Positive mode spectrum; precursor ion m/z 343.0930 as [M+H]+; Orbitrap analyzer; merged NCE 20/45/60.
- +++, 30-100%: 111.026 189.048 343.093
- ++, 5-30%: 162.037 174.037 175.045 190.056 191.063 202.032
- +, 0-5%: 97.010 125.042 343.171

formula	C18H18N2OS2
smiles	Cc1ccsc1CCC(=O)NCc1ccnc(-c2ccsc2)c1
